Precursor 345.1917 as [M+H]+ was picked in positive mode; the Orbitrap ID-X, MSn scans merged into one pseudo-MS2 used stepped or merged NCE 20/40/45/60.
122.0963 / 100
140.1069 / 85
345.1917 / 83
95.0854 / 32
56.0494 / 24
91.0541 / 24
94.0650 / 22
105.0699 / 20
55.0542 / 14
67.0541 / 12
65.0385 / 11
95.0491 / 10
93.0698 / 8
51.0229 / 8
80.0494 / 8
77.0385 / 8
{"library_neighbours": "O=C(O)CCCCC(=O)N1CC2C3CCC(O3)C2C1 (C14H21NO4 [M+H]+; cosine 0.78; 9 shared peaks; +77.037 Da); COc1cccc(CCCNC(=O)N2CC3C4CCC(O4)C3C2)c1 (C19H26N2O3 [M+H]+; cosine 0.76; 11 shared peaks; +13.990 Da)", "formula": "C18H24N4O3", "smiles": "CC1(c2cccc(NC(=O)CCC3CCNCC3)c2)NC(=O)NC1=O"}
